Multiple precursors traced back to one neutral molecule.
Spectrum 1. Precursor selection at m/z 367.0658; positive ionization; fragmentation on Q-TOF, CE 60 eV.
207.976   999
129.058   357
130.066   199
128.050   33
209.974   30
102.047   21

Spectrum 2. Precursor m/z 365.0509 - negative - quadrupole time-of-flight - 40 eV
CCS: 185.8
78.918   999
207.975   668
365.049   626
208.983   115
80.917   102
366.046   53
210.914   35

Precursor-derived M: 366.0585 from 367.0658 as [M+H]+; 366.0582 from 365.0509 as [M-H]-.
formula	C16H19BrN2O3
fragments	from the [M-H]- precursor, 207.975 C9H7BrN-, 78.918 Br-
smiles	O=C(Cc1c[nH]c2cc(Br)ccc12)NC1(CO)CCOCC1
